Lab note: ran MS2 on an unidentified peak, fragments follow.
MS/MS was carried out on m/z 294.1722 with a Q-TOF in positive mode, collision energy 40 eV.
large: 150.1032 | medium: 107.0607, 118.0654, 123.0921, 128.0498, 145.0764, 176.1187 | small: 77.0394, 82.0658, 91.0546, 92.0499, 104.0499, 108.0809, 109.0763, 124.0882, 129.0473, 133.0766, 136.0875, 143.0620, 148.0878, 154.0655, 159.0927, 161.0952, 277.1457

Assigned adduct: [M+H]+. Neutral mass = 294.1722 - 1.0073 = 293.1649 Da.
10 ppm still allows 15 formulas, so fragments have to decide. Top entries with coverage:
C14H20FN5O -0.9 ppm, 94%
C17H19N5 +3.0 ppm, 93%
C14H23N5S -8.5 ppm, 92%
Tie-break: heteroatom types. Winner C17H19N5 (+3.0 ppm, RDBE 11); runner-up C14H20FN5O needs more element kinds.
Reading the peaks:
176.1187 C10H14N3+, loss of C7H6N2
150.1032 C8H12N3+, loss of C9H8N2
145.0764 C9H9N2+, loss of C8H11N3
128.0498 C9H6N+, loss of C8H14N4
107.0607 C6H7N2+, loss of C11H13N3
Portions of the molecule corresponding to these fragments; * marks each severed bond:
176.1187 *CCN(CC*)c1nc(C)cc(C)n1
107.0607 *c1nc(C)cc(C)n1
Compound: Cc1cc(C)nc(N2CCN(c3ccccc3C#N)CC2)n1; Formula: C17H19N5
